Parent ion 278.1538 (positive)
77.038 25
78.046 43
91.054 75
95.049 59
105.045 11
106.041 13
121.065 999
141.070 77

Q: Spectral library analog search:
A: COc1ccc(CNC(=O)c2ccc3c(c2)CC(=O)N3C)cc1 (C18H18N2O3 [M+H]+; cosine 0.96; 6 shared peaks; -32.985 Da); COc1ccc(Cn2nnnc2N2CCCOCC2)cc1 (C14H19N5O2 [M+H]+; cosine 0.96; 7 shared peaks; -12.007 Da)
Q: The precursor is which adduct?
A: [M+H]+
Q: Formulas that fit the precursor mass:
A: C19H19NO (-0.5 ppm), C11H21ClFN5 (-1.5 ppm), C6H18F3N7O2 (-3.2 ppm), C14H19F4N (+4.2 ppm); 8 CHNOPSFCl formulas within 5 ppm
Q: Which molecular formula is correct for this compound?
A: C19H19NO
Q: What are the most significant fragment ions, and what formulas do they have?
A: 141.070 C11H9+, 121.065 C8H9O+, 95.049 C6H7O+, 91.054 C7H7+, 78.046 C6H6+
Q: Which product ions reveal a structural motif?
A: 121.065 = methoxybenzyl; 91.054 = benzyl/tropylium; 77.038 = phenyl
Q: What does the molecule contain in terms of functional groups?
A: methoxy, secondary amine, benzene ring
Q: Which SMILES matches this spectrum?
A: COc1ccc(CNCc2cccc3ccccc23)cc1
Q: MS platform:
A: Orbitrap ID-X
Q: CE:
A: 60% (normalized)
